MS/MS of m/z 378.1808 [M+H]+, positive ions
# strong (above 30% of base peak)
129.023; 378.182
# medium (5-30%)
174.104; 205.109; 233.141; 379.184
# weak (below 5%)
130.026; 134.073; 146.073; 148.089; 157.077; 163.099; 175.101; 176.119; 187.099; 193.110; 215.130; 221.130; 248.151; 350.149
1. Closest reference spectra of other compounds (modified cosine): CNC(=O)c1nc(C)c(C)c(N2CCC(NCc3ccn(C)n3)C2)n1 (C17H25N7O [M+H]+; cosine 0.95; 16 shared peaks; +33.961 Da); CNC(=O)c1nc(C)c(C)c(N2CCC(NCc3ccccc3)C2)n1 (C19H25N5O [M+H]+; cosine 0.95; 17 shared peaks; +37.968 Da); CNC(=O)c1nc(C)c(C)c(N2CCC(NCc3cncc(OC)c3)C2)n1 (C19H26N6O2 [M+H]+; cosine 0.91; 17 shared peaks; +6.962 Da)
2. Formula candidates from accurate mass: C17H24ClN7O (+1.2 ppm), C21H28ClNO3 (-6.0 ppm), C16H25F2N3O5 (-7.2 ppm); 71 CHNOPSFCl formulas within 10 ppm
3. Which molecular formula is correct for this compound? C17H24ClN7O
4. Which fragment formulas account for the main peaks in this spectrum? 129.023 C5H6ClN2+
5. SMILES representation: CNC(=O)c1nc(C)c(C)c(N2CCC(NCc3nn(C)cc3Cl)C2)n1
6. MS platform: Bruker timsTOF Pro 2
7. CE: 20/40/60 eV combined
8. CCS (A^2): 191.3
